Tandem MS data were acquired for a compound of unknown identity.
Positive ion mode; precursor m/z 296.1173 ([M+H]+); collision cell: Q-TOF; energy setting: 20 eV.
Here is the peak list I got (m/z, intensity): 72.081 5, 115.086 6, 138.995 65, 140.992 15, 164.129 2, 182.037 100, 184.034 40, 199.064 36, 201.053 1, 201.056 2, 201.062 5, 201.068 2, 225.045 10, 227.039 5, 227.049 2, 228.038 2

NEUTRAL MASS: 295.1088
PRECURSOR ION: C14H19ClN3O2+
FORMULA: C14H18ClN3O2
RDBE: 7
GROUPS: amide; urea; benzene ring; aryl chloride
SMILES: O=C(NCCNC(=O)c1ccc(Cl)cc1)NCC1CC1
